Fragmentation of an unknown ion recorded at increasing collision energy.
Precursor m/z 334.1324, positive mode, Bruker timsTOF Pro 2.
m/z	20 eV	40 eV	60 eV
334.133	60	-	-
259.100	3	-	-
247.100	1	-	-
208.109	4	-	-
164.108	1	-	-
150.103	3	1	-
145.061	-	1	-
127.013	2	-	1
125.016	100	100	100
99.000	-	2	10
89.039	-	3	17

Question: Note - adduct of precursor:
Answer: [M+H]+
Question: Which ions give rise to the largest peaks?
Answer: 125.016 C7H6Cl+, 89.039 C7H5+
Question: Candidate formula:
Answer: C17H20ClN3O2
Question: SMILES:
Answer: Cn1cc(C2CCN(C(=O)COCc3ccccc3Cl)C2)cn1
